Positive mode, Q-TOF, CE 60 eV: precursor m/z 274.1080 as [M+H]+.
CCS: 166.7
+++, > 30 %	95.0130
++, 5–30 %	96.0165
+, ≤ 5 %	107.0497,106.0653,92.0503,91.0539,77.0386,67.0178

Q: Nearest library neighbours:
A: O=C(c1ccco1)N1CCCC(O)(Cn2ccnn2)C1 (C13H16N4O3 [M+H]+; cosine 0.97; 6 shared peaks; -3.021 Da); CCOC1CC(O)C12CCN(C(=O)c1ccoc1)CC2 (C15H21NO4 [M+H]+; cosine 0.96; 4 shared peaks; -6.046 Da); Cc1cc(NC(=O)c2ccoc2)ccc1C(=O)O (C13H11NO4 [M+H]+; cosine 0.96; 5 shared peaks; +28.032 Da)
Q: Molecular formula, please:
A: C15H15NO4
Q: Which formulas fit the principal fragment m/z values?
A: 95.0130 C5H3O2+; 77.0386 C6H5+; 67.0178 C4H3O+
Q: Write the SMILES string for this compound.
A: CC(C)(C(=O)O)c1ccc(NC(=O)c2ccoc2)cc1
